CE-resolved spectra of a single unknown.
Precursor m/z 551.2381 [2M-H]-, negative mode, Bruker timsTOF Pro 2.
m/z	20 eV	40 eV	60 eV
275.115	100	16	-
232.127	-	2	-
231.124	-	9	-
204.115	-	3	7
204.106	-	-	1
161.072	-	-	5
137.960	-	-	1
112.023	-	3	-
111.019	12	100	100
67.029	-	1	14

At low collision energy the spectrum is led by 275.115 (C13H15N4O3-); at high energy, 111.019 (C4H3N2O2-) takes over.
Formula: C13H16N4O3
Smiles: Cc1ccc(C(=O)NCCn2cnc(C(=O)O)c2)n1C
